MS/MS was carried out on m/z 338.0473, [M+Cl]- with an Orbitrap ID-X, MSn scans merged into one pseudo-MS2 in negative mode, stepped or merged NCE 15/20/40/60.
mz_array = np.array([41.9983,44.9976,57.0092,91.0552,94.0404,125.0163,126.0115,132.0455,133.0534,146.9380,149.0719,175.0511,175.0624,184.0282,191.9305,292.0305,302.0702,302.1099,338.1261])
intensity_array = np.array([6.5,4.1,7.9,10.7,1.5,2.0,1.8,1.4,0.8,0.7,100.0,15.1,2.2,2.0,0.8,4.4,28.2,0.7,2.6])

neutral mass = 303.0775
formula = C15H14ClN3O2
groups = amide, urea, benzene ring, aryl chloride
smiles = O=C(Cc1ccccc1)NNC(=O)Nc1cccc(Cl)c1
